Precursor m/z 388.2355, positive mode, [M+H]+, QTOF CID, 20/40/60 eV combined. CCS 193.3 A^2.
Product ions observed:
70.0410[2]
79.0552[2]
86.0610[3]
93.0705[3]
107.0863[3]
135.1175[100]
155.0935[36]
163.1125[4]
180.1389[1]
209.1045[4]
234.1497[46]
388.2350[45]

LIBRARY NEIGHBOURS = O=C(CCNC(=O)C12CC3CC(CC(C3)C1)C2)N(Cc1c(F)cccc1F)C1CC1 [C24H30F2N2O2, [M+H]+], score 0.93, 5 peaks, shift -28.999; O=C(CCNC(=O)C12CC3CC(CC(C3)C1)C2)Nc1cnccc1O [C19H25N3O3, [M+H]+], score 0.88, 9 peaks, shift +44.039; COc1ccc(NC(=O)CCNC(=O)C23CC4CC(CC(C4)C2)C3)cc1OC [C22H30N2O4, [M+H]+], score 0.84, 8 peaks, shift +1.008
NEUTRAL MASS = 387.2270
CANDIDATE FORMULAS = C14H35Cl2N7O (+0.5 ppm), C20H29N5O3 (+3.1 ppm), C13H34N5O6P (+9.2 ppm); 43 CHNOPSFCl formulas within 10 ppm
FORMULA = C20H29N5O3
PRECURSOR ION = C20H30N5O3+
FRAGMENTS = 234.1497 C14H20NO2+; 209.1045 C9H13N4O2+; 163.1125 C11H15O+; 155.0935 C6H11N4O+; 135.1175 C10H15+; 93.0705 C7H9+
SMILES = O=C(CCNC(=O)C12CC3CC(CC(C3)C1)C2)N1CCOCC1c1nc[nH]n1
